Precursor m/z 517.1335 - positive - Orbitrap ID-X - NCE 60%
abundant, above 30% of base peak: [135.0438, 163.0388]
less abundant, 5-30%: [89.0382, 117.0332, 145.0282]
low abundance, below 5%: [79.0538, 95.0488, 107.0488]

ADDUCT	[M+H]+
NEUTRAL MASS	516.1268
CANDIDATE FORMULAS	C25H24O12 (-1.1 ppm), C21H23ClF6N2O4 (+2.3 ppm), C28H17FN8S (-3.6 ppm), C19H20N10O6S (-5.0 ppm); 284 CHNOPSFCl formulas within 5 ppm
FORMULA	C25H24O12
FRAGMENTS	163.0388 C9H7O3+; 145.0282 C9H5O2+; 135.0438 C8H7O2+
DIAGNOSTIC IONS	163.0388 = caffeoyl acylium
RDBE	14
CLASS	Organic oxygen compounds > Organooxygen compounds
GROUPS	carboxylic acid; ester; phenol; alcohol; benzene ring
SMILES	O=C(C=Cc1ccc(O)c(O)c1)OC1C(O)CC(OC(=O)C=Cc2ccc(O)c(O)c2)(C(=O)O)CC1O
NAME	1,4-Dicaffeoylquinic acid
